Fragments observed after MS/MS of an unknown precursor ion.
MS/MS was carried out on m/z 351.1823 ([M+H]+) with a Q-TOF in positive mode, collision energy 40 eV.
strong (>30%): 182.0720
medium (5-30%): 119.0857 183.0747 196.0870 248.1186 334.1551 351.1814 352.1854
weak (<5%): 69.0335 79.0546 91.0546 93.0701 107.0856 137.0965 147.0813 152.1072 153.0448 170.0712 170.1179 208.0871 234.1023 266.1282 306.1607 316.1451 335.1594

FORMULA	C20H22N4O2
NAME	(2R,3S)-2-[1-(4-cyanoquinolin-2-yl)piperidin-4-yl]oxolane-3-carboxamide
SMILES	N#Cc1cc(N2CCC(C3OCCC3C(N)=O)CC2)nc2ccccc12
